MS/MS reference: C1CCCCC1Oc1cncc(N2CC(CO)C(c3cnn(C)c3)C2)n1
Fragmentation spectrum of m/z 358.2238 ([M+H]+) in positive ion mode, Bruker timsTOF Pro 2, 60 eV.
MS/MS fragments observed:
69.045	7	C3H5N2+
80.050	7	C5H6N+
83.061	11	C4H7N2+
94.066	15	C6H8N+
95.024	14	C4H3N2O+
95.061	48	C5H7N2+
96.057	35	C4H6N3+
106.041	7	C5H4N3+
106.066	7	C7H8N+
109.076	6	C6H9N2+
119.061	6	C7H7N2+
121.076	25	C7H9N2+
124.051	100	C5H6N3O+
132.069	7	C8H8N2+
133.076	10	C8H9N2+
135.092	20	C8H11N2+
147.088	11
148.089	6	C8H10N3+
150.067	8	C7H8N3O+
153.103	8	C8H13N2O+
